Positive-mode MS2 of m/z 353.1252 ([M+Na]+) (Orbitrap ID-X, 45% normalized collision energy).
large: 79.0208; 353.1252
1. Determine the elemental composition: C13H22N4O4S
2. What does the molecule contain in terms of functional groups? amide, sulfonamide, pyrazole
3. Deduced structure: C(C)OCC(=O)N1CCCN(S(=O)(=O)c2cnn(C)c2)CC1
